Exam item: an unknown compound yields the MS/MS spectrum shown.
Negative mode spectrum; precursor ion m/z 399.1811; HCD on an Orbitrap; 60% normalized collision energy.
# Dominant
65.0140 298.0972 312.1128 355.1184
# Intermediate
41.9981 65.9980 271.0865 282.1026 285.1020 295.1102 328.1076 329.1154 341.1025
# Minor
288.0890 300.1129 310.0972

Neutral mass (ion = [M-H]-): 399.1811 + 1.0073 = 400.1884 Da.
Only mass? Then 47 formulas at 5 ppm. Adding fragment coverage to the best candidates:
C16H28N6O4S -2.2 ppm, 100%
C14H22F2N10O2 -2.9 ppm, 99%
C16H25F5N4O2 -3.5 ppm, 100%
C24H24N4O2 -3.9 ppm, 100%
Candidate C24H24N4O2 preferred (-3.9 ppm, RDBE 15); candidates such as C16H28N6O4S achieve the same coverage only with more heteroatom kinds.
How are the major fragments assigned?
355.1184 C21H15N4O2-, loss of C3H8
328.1076 C20H14N3O2-, loss of C4H9N
312.1128 C20H14N3O-, loss of C4H9NO
285.1020 C19H13N2O-, loss of C5H10N2O
282.1026 C19H12N3-, loss of C5H11NO2
271.0865 C18H11N2O-, loss of C6H12N2O
65.0140 C3HN2-, loss of C21H22N2O2
Substructure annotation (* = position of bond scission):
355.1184 *C1(c2cc(CO)cc(-c3ccccc3)c2)C(C#N)=C(N)Oc2n[nH]c(C)c21
328.1076 *C1=C(N)Oc2n[nH]c(C)c2C1(*)c1cc(CO)cc(-c2ccccc2)c1
65.0140 *C(N)=C(*)C#N
The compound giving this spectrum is SHIN1, C24H24N4O2, SMILES Cc1[nH]nc2c1C(c1cc(CO)cc(-c3ccccc3)c1)(C(C)C)C(C#N)=C(N)O2.
